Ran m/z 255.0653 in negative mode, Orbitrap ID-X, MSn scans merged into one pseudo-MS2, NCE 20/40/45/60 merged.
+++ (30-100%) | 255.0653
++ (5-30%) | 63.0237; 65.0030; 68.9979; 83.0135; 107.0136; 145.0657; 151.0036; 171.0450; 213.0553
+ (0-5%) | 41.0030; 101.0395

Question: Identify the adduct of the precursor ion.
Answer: [M-H]-
Question: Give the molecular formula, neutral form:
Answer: C15H12O4
Question: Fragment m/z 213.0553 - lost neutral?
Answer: C2H2O
Question: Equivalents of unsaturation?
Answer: 10
Question: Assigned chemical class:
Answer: Flavonoids / Flavans
Question: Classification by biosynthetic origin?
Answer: Shikimates and Phenylpropanoids; Flavonoids; Flavanones
Question: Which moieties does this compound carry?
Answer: ketone; phenol; benzene ring
Question: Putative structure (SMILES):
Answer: O=C1CC(c2ccccc2)Oc2cc(O)cc(O)c21
Question: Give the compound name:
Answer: Pinocembrin
Question: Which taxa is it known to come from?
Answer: Glycyrrhiza glabra, Boesenbergia rotunda, Populus candicans, Populus balsamifera and 110 more
